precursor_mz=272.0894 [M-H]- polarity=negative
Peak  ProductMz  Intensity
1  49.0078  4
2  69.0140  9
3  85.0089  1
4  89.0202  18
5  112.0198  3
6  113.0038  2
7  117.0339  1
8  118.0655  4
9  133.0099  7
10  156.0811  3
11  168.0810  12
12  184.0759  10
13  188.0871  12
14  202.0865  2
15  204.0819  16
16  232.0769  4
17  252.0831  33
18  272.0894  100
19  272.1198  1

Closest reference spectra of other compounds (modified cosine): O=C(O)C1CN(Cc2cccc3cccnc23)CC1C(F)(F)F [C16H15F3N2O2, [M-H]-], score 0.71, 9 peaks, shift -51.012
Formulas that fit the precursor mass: C11H19N3OS2 (-1.0 ppm), C6H11F4N7O (+2.0 ppm), C13H14F3NO2 (-3.6 ppm); 15 CHNOPSFCl formulas within 5 ppm
What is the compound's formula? C13H14F3NO2
Report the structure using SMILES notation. O=C(O)C1CN(Cc2ccccc2)CC1C(F)(F)F
MS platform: Orbitrap ID-X
CE: NCE 20%
